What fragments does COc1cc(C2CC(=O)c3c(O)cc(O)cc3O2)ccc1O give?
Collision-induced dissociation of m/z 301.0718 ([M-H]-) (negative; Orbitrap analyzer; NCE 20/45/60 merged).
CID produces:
mz,intensity,formula
301.070,100,C16H13O6-
134.037,31,C8H6O2-
151.004,24,C7H3O4-
65.003,16,
108.022,16,C6H4O2-
107.014,15,C6H3O2-
164.011,15,C8H4O4-
149.061,13,C9H9O2-
63.024,9,C5H3-
136.016,9,C7H4O3-
83.014,8,
80.027,3,C5H4O-
177.019,3,C9H5O4-
135.045,2,C8H7O2-
